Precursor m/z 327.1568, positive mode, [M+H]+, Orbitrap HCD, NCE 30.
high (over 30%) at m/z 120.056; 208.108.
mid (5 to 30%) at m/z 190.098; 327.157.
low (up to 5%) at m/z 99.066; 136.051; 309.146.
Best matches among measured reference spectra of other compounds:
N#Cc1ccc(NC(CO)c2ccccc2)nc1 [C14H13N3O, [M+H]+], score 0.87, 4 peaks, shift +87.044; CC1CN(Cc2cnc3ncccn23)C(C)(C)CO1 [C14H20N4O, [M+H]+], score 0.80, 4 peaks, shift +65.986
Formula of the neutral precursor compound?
C16H18N6O2
Proposed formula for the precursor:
C16H19N6O2+
What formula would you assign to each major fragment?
208.108 C10H14N3O2+, 190.098 C10H12N3O+, 120.056 C6H6N3+
The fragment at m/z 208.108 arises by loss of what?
C6H5N3
Can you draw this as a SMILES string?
n1(C)nc(C2CCCOC2)cc1NC(=O)c1nccn2ccnc12
